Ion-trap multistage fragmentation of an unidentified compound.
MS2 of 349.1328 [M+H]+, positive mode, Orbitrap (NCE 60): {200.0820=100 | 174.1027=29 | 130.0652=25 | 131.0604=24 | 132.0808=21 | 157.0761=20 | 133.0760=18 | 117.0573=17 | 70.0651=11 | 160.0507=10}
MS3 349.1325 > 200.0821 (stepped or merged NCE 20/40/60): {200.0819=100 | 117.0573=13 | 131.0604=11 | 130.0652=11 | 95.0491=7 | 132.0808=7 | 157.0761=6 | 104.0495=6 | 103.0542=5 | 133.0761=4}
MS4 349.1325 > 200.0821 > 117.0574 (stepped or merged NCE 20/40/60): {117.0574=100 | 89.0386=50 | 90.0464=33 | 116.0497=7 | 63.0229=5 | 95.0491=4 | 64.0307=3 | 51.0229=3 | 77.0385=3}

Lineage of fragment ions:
C16H21N4O3S+ -(C5H11NO2S)-> C11H10N3O+
1. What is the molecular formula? C16H20N4O3S
2. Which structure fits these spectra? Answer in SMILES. Cc1cc(NC(=O)NC2(C)CCS(=O)(=O)C2)nn1-c1ccccc1
